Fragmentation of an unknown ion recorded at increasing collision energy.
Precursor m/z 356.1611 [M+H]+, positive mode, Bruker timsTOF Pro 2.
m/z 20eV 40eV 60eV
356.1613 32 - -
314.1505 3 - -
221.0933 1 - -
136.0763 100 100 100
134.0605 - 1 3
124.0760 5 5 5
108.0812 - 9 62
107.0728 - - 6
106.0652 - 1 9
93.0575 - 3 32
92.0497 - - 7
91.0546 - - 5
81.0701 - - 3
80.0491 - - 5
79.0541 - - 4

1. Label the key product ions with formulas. 136.0763 C8H10NO+; 108.0812 C7H10N+; 93.0575 C6H7N+
2. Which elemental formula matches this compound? C19H21N3O4
3. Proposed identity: 4-acetyl-N-[(4,6-dimethyl-2-oxo-1,2-dihydropyridin-3-yl)methyl]-3,4-dihydro-2H-1,4-benzoxazine-2-carboxamide
4. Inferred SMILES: C(C)(=O)N1CC(C(=O)NCc2c(C)cc(C)[nH]c2=O)Oc2ccccc21
